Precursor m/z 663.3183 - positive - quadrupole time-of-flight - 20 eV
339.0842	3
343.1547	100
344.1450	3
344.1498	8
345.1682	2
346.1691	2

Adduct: [2M+Na]+
Formula: C16H21FN4O2
